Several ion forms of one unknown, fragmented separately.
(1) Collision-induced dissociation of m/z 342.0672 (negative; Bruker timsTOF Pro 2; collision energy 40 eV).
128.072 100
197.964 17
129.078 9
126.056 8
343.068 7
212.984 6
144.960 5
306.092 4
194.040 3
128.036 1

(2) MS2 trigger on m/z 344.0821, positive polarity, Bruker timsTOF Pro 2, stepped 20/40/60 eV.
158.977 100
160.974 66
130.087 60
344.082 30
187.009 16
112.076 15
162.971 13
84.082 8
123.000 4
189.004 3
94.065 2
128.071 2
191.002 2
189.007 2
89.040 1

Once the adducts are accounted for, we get 343.0745 from 342.0672 as [M-H]-; 343.0748 from 344.0821 as [M+H]+.
{"formula": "C16H19Cl2NO3", "fragments": "from the [M-H]- precursor, 306.092 C16H17ClNO3-; 197.964 C9H4Cl2O-; 144.960 C6H3Cl2-; 128.072 C6H10NO2-; 126.056 C6H8NO2-", "smiles": "c1cc(Cl)cc(Cl)c1CC(C)C(=O)N1CCC(C(=O)O)CC1"}
